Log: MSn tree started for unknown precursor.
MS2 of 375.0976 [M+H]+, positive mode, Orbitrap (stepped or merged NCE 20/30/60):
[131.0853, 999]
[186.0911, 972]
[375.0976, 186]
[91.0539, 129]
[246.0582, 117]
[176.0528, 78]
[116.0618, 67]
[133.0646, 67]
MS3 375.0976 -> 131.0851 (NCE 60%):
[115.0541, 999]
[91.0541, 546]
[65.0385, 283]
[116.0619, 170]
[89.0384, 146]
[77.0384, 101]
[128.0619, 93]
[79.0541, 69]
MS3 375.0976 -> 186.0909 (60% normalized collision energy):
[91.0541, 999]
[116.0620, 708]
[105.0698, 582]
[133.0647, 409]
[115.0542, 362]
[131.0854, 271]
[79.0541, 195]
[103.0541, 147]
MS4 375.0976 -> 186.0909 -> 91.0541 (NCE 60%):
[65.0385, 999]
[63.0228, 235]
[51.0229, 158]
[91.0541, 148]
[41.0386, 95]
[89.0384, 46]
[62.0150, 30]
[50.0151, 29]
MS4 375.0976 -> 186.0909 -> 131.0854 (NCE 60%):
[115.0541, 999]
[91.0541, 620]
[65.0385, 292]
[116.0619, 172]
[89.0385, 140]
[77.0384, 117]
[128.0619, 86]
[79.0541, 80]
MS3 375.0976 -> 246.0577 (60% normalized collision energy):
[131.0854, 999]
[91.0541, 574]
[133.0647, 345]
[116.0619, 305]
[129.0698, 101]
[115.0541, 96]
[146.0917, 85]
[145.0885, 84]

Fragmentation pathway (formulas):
C19H17F2N2O2S+ -(C6H5F2N)-> C13H12NO2S+
Formula: C19H16F2N2O2S
Smiles: c1(C)cc(-c2cnc(SCC(=O)Nc3cc(F)ccc3F)o2)ccc1C
